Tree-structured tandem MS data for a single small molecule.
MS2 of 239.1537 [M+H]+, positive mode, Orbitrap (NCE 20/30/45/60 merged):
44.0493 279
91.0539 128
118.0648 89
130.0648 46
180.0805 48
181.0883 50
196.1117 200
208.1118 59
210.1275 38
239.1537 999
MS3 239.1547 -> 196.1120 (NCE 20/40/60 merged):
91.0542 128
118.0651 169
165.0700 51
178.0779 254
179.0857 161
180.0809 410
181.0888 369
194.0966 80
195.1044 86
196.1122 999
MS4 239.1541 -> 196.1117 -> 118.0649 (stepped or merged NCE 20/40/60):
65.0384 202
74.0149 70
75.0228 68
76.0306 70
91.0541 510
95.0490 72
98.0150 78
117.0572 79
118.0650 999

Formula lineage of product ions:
C16H19N2+ -(C2H5N)-> C14H14N+ -(C6H6)-> C8H8N+
Molecular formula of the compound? C16H18N2
Predicted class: Tetrahydroisoquinolines / 4-phenyltetrahydroisoquinolines
2D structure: CN1Cc2c(N)cccc2C(c2ccccc2)C1
What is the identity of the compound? Nomifensine
